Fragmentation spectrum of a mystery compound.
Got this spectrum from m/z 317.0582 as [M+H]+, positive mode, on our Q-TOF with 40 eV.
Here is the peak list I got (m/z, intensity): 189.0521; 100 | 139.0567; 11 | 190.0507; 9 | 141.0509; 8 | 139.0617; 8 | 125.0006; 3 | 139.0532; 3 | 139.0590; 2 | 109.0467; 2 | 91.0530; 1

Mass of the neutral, [M+H]+ basis: 317.0582 - 1.0073 = 316.0509 Da
82 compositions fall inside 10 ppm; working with C13H11F3N2O2S (+5.0 ppm; RDBE 8).
Can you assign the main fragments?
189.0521 C9H8F3O+, loss of C4H4N2OS
141.0509 C8H7F2+, loss of C5H5FN2O2S
Annotation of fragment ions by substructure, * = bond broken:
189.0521 *C(c1ccc(OC)cc1)C(F)(F)F
It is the C13H11F3N2O2S compound drawn as COc1ccc(C(NC(=O)c2cscn2)C(F)(F)F)cc1.
